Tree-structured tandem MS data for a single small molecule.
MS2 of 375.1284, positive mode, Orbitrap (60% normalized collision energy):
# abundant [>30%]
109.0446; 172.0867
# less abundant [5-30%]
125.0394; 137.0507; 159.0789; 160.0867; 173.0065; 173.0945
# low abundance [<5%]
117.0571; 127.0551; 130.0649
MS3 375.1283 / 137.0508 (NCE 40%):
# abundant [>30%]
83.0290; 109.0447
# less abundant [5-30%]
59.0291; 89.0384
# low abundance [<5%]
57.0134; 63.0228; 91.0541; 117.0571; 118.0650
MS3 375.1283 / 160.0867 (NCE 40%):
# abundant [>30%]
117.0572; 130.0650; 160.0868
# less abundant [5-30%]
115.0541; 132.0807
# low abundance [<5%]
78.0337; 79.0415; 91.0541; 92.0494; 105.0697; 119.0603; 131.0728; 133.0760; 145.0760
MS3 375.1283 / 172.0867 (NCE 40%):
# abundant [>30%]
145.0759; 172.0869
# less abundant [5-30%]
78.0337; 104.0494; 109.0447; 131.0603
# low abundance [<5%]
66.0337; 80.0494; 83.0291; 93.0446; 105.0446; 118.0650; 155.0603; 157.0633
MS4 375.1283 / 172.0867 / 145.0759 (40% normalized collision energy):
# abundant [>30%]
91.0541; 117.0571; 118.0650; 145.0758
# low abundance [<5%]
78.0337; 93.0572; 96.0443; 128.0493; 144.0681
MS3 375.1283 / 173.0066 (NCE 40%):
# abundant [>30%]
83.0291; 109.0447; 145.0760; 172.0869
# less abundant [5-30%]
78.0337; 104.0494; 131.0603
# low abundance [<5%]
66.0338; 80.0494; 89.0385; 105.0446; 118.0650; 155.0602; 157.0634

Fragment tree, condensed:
C18H20FN4O2S+, minus C9H10FNO2S gives C9H10N3+
C18H20FN4O2S+, minus C8H10FNO2S gives C10H10N3+, minus CHN gives C9H9N2+
C18H20FN4O2S+, minus C11H14N4 gives C7H6FO2S+
ADDUCT: [M+H]+
FORMULA: C18H19FN4O2S
SMILES: Cc1cc(F)ccc1S(=O)(=O)NCCn1nc(-c2cccnc2)cc1C
